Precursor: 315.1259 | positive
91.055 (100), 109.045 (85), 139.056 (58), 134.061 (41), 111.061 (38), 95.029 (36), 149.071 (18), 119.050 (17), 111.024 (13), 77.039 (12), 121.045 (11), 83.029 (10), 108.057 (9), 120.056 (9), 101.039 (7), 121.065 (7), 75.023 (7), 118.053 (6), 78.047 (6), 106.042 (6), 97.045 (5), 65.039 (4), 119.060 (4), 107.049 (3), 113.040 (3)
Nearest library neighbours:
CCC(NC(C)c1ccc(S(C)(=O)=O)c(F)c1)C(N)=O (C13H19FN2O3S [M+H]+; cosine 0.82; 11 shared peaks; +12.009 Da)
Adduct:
[M+H]+
Identify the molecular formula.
C16H15FN4O2
Structure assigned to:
2-[2-(2-fluorophenoxy)ethyl]-5-(3-methoxyphenyl)-2H-1,2,3,4-tetrazole
Enter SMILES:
COc1cccc(-c2nnn(CCOc3ccccc3F)n2)c1
Instrument:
Bruker timsTOF Pro 2
Collision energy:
40 eV
Collision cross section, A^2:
172.4
